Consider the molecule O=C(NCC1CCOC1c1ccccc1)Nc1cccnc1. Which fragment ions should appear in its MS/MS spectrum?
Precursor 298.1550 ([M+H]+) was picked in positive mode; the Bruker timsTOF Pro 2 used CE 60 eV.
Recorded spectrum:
abundant: 121.040 [C6H5N2O+]
less abundant: 95.061 [C5H7N2+], 78.034 [C5H4N+]
low abundance: 93.045 [C5H5N2+], 94.029 [C5H4NO+], 128.062 [C10H8+]
